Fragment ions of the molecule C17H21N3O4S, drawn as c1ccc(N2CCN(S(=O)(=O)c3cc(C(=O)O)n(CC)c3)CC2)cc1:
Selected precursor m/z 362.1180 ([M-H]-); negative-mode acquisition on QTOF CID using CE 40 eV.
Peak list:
abundant, >30%: [128.989 [C4H3NO2S-] 290.096 [C14H16N3O2S-]]
less abundant, 5-30%: [81.021]
